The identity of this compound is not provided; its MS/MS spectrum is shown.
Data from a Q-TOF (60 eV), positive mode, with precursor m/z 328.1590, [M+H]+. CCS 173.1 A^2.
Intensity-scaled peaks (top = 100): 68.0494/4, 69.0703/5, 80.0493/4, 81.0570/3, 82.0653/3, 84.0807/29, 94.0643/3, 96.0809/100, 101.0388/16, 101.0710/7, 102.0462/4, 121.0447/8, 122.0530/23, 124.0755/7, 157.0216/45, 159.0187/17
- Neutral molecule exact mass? 327.1514
- Precursor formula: C16H24ClFN3O+
- List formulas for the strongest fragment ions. 157.0216 C8H7ClF+, 124.0755 C7H10NO+, 122.0530 C8H7F+, 121.0447 C8H6F+, 101.0710 C4H9N2O+, 101.0388 C8H5+, 96.0809 C6H10N+, 84.0807 C5H10N+
- How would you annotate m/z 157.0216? C8H7ClF+
- Single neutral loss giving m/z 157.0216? C8H17N3O
- Indicative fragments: 84.0807 = tetrahydropyridinium (piperidine type)
- Formula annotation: C16H23ClFN3O
- Double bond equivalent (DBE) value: 6
- Which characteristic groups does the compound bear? amide, secondary amine, tertiary amine, benzene ring, piperidine, aryl fluoride, aryl chloride
- Identify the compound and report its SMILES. CNC(=O)CN1CCC(NCc2c(F)cc(C)cc2Cl)CC1
- Compound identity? 2-(4-{[(2-chloro-6-fluoro-4-methylphenyl)methyl]amino}piperidin-1-yl)-N-methylacetamide
